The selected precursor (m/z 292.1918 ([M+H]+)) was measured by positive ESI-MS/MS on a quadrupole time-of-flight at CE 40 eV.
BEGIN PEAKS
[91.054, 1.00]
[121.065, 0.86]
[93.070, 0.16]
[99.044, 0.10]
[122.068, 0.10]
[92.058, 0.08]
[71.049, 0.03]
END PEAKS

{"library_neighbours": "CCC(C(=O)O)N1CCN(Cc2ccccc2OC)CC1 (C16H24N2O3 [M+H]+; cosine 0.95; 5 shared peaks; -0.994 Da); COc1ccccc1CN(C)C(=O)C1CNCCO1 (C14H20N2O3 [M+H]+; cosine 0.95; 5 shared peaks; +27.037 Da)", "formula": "C17H25NO3", "precursor_ion": "C17H26NO3+", "diagnostic_ions": "91.054 = benzyl/tropylium", "groups": "amide, methoxy, benzene ring", "smiles": "COc1ccccc1CC(NC(=O)C1CCOC1)C(C)C"}
